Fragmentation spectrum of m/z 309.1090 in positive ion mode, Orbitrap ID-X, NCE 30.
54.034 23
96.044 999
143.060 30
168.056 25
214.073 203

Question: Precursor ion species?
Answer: [M+H]+
Question: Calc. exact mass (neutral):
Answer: 308.1022
Question: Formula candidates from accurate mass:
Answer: C11H17FN2O7 (-0.8 ppm), C15H12N6O2 (-1.5 ppm), C8H17F4N4O2P (-2.6 ppm); 24 CHNOPSFCl formulas within 5 ppm
Question: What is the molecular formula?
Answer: C15H12N6O2
Question: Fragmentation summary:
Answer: 214.073 C10H8N5O+; 96.044 C5H6NO+
Question: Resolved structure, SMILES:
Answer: Cc1cnc(Cn2cnc3c(nnn3-c3ccccc3)c2=O)o1
